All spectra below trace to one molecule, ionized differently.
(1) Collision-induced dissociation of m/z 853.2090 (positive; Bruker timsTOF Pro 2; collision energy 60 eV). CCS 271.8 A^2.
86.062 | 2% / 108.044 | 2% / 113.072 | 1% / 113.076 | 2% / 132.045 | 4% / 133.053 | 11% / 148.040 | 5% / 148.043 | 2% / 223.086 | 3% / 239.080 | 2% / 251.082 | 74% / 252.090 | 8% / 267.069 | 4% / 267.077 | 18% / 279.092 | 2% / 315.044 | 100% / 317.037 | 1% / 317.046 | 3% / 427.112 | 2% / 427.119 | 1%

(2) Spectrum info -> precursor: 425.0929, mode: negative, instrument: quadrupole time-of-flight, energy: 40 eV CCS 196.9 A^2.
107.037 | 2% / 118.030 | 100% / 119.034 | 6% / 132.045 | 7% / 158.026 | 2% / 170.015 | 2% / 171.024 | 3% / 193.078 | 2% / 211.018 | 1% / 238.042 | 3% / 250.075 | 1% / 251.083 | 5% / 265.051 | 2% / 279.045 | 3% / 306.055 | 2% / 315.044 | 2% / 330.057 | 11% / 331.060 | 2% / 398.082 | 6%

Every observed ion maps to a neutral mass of 426.1009 from 853.2090 as [2M+H]+; 426.1002 from 425.0929 as [M-H]-.
Determine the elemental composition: C20H18N4O5S
Which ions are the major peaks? from the [2M+H]+ precursor, 315.044 C15H11N2O4S+, 132.045 C8H6NO+
Propose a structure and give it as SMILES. Cc1noc(NS(=O)(=O)c2ccc(NC(=O)COc3ccccc3C#N)cc2)c1C
Proper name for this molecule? 2-(2-cyanophenoxy)-N-{4-[(3,4-dimethyl-1,2-oxazol-5-yl)sulfamoyl]phenyl}acetamide
